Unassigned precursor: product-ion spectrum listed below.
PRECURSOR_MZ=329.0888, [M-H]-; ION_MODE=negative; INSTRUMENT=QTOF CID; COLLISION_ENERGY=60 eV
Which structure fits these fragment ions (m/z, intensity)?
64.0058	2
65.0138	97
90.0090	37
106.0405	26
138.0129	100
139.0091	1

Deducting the [M-H]- adduct from the precursor gives 329.0888 + 1.0073 = 330.0961 Da.
With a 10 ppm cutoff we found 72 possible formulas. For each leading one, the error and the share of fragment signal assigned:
C15H14N4O5 -1.0 ppm, 100%
C16H15FN4OS +3.1 ppm, 100%
C16H18N4S2 -3.7 ppm, 100%
C16H10N8O -5.1 ppm, 100%
Product-ion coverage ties C16H15FN4OS with C15H14N4O5; formula assigned as C16H15FN4OS (+3.1 ppm, RDBE 11).
With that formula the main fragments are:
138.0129 C5H4N3S-, loss of C11H10FNO
65.0138 C3HN2-, loss of C13H13FN2OS
Fragment-to-structure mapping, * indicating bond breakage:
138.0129 *Nc1snc(C)c1C#N
These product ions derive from Cc1nsc(NC(=O)NC2CC(c3ccc(F)cc3)C2)c1C#N, molecular formula C16H15FN4OS.
